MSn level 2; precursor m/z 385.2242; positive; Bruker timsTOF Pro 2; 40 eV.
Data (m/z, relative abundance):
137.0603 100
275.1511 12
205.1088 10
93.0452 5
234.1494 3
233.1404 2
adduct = [M+H]+
formula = C21H28N4O3
smiles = CCc1cc(C)c(C(=O)N2CCCC(N(Cc3cncnc3)C(C)=O)CC2)o1
